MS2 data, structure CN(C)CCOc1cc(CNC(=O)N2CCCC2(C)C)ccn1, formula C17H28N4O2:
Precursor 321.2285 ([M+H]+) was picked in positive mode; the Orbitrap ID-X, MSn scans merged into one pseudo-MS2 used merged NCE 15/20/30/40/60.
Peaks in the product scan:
strong (>30%): 72.0804 [C4H10N+]
medium (5-30%): 223.1554 [C11H19N4O+] 303.2180 [C17H27N4O+] 321.2288 [C17H29N4O2+]
weak (<5%): 44.0493 [C2H6N+] 70.0648 [C4H8N+] 81.0697 [C6H9+] 177.0659 [C9H9N2O2+] 276.1706 [C15H22N3O2+]
